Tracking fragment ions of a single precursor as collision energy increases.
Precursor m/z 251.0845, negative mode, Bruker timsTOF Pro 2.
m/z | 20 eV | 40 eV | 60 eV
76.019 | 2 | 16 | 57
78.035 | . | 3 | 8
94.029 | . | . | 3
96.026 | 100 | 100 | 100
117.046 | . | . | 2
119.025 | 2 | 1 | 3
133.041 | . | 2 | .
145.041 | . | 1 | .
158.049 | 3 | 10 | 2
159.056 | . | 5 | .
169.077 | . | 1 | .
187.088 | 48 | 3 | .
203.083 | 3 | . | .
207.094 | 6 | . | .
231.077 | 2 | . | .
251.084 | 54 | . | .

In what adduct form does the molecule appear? [M-H]-. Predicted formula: C12H13FN2O3. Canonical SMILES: O=C(NC1(C(=O)O)CCCC1)c1ccncc1F.
